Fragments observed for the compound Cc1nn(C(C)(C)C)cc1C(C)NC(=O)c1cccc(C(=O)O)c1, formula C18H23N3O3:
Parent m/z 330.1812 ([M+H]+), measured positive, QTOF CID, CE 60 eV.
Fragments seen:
m/z 82.0663 I 7
m/z 83.0619 I 9 "C4H7N2+"
m/z 92.0504 I 5 "C6H6N+"
m/z 103.0184 I 2 "C7H3O+"
m/z 109.0767 I 100 "C6H9N2+"
m/z 120.0451 I 2 "C7H6NO+"
m/z 121.0294 I 10 "C7H5O2+"
m/z 148.0401 I 3 "C8H6NO2+"
m/z 149.0254 I 14 "C8H5O3+"
CCS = 187.8
